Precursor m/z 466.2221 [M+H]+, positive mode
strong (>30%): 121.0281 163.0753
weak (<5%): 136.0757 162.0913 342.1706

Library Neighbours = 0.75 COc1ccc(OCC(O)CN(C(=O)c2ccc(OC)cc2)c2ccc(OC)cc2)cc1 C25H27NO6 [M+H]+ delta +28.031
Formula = C27H31NO6
Rdbe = 13
Smiles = COc1ccc(OCC(O)CN(C(=O)c2ccc(OC(C)C)cc2)c2ccc(OC)cc2)cc1
Instrument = Orbitrap ID-X
Collision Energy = NCE 30%
